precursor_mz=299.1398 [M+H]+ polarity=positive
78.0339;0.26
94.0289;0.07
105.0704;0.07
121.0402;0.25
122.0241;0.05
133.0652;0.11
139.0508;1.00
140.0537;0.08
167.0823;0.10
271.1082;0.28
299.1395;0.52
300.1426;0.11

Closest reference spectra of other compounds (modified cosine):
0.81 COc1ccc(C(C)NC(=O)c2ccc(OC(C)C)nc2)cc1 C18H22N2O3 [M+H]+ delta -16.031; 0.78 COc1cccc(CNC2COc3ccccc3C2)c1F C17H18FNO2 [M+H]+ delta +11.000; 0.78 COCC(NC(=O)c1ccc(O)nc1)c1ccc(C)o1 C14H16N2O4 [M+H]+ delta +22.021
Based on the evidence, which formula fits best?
C17H18N2O3
In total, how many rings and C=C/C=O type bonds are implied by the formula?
10
What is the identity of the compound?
N-(3,4-dihydro-2H-1-benzopyran-4-yl)-6-ethoxypyridine-3-carboxamide
Deduced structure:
CCOc1ccc(C(=O)NC2CCOc3ccccc32)cn1
MS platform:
Bruker timsTOF Pro 2
Energy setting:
20/40/60 eV combined
CCS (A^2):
178.4
